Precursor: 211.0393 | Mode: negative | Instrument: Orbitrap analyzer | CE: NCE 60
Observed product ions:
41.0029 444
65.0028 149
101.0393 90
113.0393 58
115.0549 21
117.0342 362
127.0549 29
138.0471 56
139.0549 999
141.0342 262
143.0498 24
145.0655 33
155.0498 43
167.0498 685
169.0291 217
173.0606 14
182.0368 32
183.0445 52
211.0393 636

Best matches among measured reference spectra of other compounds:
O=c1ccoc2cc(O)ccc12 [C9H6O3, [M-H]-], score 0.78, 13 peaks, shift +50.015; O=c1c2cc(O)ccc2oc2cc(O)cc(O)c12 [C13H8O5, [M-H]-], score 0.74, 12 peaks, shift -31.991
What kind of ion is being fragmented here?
[M-H]-
So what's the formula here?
C13H8O3
NPClassifier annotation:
Shikimates and Phenylpropanoids / Coumarins / Simple coumarins
Compound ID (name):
urolithin B
Structure, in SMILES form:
O=c1oc2cc(O)ccc2c2ccccc12
Which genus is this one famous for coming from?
Punica
